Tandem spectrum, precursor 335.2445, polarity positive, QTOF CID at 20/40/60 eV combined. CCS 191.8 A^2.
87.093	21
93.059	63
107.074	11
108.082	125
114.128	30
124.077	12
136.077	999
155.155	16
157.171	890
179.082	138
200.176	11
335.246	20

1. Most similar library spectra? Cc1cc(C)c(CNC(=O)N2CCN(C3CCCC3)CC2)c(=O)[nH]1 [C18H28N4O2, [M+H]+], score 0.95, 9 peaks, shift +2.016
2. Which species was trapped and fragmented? [M+H]+
3. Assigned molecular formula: C18H30N4O2
4. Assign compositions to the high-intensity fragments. 179.082 C9H11N2O2+; 157.171 C9H21N2+; 136.077 C8H10NO+; 108.082 C7H10N+; 93.059 C6H7N+
5. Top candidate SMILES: Cc1cc(C)c(CNC(=O)N2CCN(CCC(C)C)CC2)c(=O)[nH]1
